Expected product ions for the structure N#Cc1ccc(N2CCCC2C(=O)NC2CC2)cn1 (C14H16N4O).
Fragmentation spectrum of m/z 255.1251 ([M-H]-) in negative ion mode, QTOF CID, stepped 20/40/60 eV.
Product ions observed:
m/z | 82.0295 | 97.0661 | 103.0298 | 117.0464 | 144.0566 | 255.1237
I | 14 | 18 | 65 | 31 | 100 | 17
assignment | C4H4NO- | C6H9O- | C6H3N2- | C7H5N2- | C8H6N3- | C14H15N4O-
Ion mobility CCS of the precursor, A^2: 173.3
